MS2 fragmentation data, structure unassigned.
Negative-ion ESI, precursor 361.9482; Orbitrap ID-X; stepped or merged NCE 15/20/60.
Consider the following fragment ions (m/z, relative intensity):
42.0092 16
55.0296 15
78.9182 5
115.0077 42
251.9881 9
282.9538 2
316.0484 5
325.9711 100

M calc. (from [M+Cl]-): 361.9482 - 34.9694 = 326.9788 Da
Allowing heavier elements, C10H10BrN5OS fits at -0.4 ppm (RDBE 8).
How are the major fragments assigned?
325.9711 C10H9BrN5OS-, loss of hydrogen chloride (ClH)
115.0077 C2H3N4S-, loss of C8H7BrClNO
78.9182 Br-, loss of C10H10ClN5OS; bromide
Record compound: N-(3-bromophenyl)-2-[(1-methyl-1H-tetraazol-5-yl)sulfanyl]acetamide [C10H10BrN5OS] Cn1nnnc1SCC(=O)Nc1cccc(Br)c1
